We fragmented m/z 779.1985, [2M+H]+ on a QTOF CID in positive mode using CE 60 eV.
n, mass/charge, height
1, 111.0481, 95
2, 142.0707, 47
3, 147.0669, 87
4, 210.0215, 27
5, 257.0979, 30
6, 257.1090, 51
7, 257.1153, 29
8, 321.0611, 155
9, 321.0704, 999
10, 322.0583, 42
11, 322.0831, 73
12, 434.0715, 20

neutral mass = 389.0958
formula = C17H16FN5O3S
smiles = O=C(NCCn1ccnn1)c1cccc(S(=O)(=O)Nc2ccc(F)cc2)c1
